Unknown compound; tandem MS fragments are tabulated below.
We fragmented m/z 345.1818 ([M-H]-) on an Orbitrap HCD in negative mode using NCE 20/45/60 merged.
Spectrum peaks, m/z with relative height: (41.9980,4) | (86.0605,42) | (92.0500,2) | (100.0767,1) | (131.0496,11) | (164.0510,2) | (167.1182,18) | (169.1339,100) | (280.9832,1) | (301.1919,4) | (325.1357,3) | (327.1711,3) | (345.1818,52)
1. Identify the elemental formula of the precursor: C19H25N2O4-
2. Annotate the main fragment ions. 169.1339 C9H17N2O-; 167.1182 C9H15N2O-; 131.0496 C9H7O-; 86.0605 C4H8NO-; 41.9980 CNO-
3. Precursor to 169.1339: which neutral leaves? C10H8O3
4. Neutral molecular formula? C19H26N2O4
5. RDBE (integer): 8
6. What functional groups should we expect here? carboxylic acid, amide, benzene ring, piperidine
7. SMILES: CC(C)C(=O)NC1CCCN(C(=O)CCc2ccccc2C(=O)O)C1
8. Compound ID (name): 2-{3-[3-(2-methylpropanamido)piperidin-1-yl]-3-oxopropyl}benzoic acid
